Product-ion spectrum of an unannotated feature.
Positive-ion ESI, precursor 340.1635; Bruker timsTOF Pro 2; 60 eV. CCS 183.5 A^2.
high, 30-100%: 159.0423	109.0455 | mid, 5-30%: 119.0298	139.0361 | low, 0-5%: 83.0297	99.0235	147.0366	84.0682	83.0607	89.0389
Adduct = [M+H]+
Formula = C17H20F3N3O
Smiles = CC(C)(C#N)C(=O)N1CCN(Cc2ccc(C(F)(F)F)cc2)CC1
